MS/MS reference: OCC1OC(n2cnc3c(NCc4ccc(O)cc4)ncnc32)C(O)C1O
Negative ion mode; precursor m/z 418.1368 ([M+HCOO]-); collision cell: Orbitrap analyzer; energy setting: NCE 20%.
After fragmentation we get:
266.0884  100
372.1297  5
240.0885  3
44.9980  3
